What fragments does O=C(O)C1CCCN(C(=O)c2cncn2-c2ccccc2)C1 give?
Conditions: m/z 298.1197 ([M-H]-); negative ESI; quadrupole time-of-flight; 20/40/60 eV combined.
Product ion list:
92.050 26.9 <C6H6N->
143.062 64.9 <C9H7N2->
186.068 3.7 <C10H8N3O->
254.130 100.0 <C15H16N3O->
298.119 52.0 <C16H16N3O3->
CCS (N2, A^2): 178.1
